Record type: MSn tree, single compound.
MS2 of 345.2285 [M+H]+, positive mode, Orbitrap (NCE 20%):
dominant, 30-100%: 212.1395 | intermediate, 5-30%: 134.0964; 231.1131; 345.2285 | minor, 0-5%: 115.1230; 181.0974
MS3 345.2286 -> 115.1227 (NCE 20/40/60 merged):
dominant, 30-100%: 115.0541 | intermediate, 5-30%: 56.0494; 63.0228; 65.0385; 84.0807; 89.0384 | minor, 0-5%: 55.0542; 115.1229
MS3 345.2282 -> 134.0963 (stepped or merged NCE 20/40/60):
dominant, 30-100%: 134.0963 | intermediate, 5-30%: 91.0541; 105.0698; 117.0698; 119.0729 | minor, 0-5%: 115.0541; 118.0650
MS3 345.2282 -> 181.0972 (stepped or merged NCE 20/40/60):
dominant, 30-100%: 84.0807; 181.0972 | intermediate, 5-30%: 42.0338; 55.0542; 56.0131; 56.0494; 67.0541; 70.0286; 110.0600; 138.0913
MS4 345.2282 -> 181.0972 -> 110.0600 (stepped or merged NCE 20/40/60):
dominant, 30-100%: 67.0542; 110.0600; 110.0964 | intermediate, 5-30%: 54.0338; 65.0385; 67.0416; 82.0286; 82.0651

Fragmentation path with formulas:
C19H29N4O2+ -(C13H14N2O2)-> C6H15N2+
C19H29N4O2+ -(C10H17N3O2)-> C9H12N+
C19H29N4O2+ -(C10H16N2)-> C9H13N2O2+ -(C3H5NO)-> C6H8NO+
Candidate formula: C19H28N4O2. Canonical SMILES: C1(NC)CCCN(C(=O)CCNC(=O)N2CCc3ccccc3C2)C1.
